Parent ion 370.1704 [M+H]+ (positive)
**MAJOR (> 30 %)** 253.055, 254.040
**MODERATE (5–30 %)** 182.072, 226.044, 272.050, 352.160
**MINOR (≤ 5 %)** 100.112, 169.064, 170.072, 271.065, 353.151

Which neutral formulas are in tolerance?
C15H26ClF2N3O3 (+0.1 ppm), C19H23N5OS (+2.1 ppm), C21H24ClN3O (+6.3 ppm), C13H28ClN5O3S (+8.1 ppm), C16H24ClF4N3 (+9.8 ppm); 64 CHNOPSFCl formulas within 10 ppm
Which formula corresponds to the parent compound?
C19H23N5OS
Key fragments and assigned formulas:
352.160 C19H22N5S+; 254.040 C13H8N3OS+; 253.055 C13H9N4S+; 226.044 C12H8N3S+
Structure, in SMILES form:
CCCCC(CN)NC(=O)c1csc(-c2cnn(-c3ccccc3)c2)n1
Which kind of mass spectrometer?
Bruker timsTOF Pro 2
Collision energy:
40 eV
Collision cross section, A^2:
202.6
